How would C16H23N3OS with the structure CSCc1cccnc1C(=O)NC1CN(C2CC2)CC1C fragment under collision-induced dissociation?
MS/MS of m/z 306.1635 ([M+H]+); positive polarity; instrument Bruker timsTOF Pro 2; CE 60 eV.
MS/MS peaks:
# high
92.0496 [C6H6N+]
# mid
65.0388 [C5H5+] 80.0496 [C5H6N+] 82.0649 [C5H8N+] 94.0652 [C6H8N+] 104.0496 [C7H6N+] 108.0812 [C7H10N+] 109.0883 [C7H11N+] 124.1126 [C8H14N+] 138.0377 [C7H8NS+] 167.1184 [C9H15N2O+]
# low
122.0968 [C8H12N+]
Ion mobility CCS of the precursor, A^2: 169.9
